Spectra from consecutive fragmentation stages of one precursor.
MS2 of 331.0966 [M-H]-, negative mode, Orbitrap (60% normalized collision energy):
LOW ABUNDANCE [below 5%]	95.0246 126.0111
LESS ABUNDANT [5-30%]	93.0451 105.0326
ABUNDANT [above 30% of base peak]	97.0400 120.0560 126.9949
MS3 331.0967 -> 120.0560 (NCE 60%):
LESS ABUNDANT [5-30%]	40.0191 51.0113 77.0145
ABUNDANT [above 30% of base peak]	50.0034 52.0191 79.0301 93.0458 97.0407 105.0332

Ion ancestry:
C16H16ClN4O2- -(C10H10ClNO2)-> C6H6N3-
What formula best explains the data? C16H17ClN4O2
Report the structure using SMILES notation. Cc1cc2n(CCNC(=O)COc3ccc(Cl)cc3)ccn2n1
